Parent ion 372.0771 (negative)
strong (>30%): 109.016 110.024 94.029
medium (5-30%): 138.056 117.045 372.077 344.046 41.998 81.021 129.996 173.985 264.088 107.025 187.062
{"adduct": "[M-H]-", "candidate_formulas": "C16H15N5O4S (-0.3 ppm), C21H15ClF3N (-0.4 ppm), C10H16N9O3PS (+2.5 ppm), C10H18Cl2FN7O3 (+3.1 ppm); 71 CHNOPSFCl formulas within 5 ppm", "formula": "C16H15N5O4S", "rdbe": "12", "smiles": "CCOc1ncccc1S(=O)(=O)NC(=O)c1ccc(-n2cnnc2)cc1", "instrument": "Orbitrap ID-X", "collision_energy": "NCE 45%"}
